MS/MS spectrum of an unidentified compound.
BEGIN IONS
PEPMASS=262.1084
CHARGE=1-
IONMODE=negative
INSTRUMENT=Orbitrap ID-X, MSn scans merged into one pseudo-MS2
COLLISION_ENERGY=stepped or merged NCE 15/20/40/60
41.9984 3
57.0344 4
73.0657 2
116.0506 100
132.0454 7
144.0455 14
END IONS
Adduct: [M-H]-
Formula: C14H17NO4
Smiles: CC(C)(C)OC(=O)N1Cc2ccccc2C1C(=O)O
